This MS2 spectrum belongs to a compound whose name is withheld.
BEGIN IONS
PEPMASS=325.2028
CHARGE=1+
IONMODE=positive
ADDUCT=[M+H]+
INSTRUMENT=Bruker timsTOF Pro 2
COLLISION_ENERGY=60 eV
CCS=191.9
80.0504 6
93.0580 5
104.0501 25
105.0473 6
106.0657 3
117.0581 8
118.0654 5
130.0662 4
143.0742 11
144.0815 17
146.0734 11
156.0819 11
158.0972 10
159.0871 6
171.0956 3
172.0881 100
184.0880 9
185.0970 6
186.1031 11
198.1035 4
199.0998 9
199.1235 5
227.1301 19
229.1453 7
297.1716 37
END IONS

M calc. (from [M+H]+): 325.2028 - 1.0073 = 324.1955 Da
Candidates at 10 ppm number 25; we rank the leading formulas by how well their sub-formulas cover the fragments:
C19H24N4O +1.6 ppm, 96%
C12H21FN10 +6.3 ppm, 91%
C9H22F2N10O +2.8 ppm, 86%
The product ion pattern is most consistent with C19H24N4O (mass error +1.6 ppm, RDBE 10).
Working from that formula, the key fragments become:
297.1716 C17H21N4O+, loss of ethylene (C2H4)
227.1301 C13H15N4+, loss of C6H10O
172.0881 C10H10N3+, loss of C9H15NO
144.0815 C10H10N+, loss of C9H15N3O
104.0501 C7H6N+, loss of C12H19N3O
Substructures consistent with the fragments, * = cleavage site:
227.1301 *N1CCC(c2cc(-c3ccncc3)[nH]n2)CC1
The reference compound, CC1(C(=O)N2CCC(c3cc(-c4ccncc4)[nH]n3)CC2)CCC1, has the formula C19H24N4O.
Similar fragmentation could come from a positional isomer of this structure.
